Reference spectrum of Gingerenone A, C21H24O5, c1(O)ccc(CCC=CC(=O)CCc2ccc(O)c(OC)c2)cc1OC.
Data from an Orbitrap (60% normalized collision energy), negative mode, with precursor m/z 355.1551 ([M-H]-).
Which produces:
dominant (> 30 %) at m/z 83.0501 [C5H7O-].
intermediate (5–30 %) at m/z 41.0030 [C2HO-], 121.0296 [C7H5O2-].
minor (≤ 5 %) at m/z 135.0452 [C8H7O2-].
